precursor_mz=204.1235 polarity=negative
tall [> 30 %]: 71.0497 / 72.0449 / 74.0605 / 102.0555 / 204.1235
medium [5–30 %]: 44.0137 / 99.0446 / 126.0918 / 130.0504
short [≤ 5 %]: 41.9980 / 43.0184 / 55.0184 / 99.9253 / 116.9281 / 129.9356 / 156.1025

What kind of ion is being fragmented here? [M-H]-. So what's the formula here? C9H19NO4. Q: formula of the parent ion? C9H18NO4-. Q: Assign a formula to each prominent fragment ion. 102.0555 C4H8NO2-, 99.0446 C5H7O2-, 74.0605 C3H8NO-, 72.0449 C3H6NO-, 71.0497 C4H7O-. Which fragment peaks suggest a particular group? 41.9980 = cyanate. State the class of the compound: Fatty amides. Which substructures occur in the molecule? amide, alcohol. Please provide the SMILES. CC(C)(CO)C(O)C(=O)NCCCO. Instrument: Orbitrap ID-X. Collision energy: NCE 30%.
